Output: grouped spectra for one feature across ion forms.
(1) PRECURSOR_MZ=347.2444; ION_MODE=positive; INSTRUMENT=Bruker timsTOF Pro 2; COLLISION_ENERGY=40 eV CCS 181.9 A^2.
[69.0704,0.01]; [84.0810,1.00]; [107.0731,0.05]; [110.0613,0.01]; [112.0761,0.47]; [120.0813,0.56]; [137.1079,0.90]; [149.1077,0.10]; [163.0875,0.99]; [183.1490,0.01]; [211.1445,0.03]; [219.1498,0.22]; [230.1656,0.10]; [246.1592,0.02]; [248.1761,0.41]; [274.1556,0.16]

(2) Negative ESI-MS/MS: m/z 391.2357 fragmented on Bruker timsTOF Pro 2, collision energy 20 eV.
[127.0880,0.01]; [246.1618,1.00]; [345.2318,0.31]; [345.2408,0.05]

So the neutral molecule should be 346.2371 from 347.2444 as [M+H]+; 346.2375 from 391.2357 as [M+HCOO]-.
{"formula": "C19H30N4O2", "fragments": "from the [M+H]+ precursor, 163.0875 C9H11N2O+, 137.1079 C8H13N2+, 120.0813 C8H10N+, 112.0761 C6H10NO+, 84.0810 C5H10N+", "smiles": "Cc1ccc(CCNC(=O)C2CCCN(C(=O)NCC(C)C)C2)cn1"}
